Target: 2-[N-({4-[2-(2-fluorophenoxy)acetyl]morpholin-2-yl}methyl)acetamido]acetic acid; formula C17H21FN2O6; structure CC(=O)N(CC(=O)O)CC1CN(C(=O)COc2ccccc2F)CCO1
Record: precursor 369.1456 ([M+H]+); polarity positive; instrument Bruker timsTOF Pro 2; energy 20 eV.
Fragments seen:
Dominant (above 30% of base peak): 327.1360 [C15H20FN2O5+]; 369.1463 [C17H22FN2O6+]
Intermediate (5-30%): 281.1303 [C14H18FN2O3+]; 351.1349 [C17H20FN2O5+]; 114.0554 [C5H8NO2+]; 238.0877 [C12H13FNO3+]
Minor (below 5%): 252.1042 [C13H15FNO3+]; 196.0775 [C10H11FNO2+]; 214.0874 [C10H13FNO3+]; 323.1412 [C16H20FN2O4+]
CCS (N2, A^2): 181.1
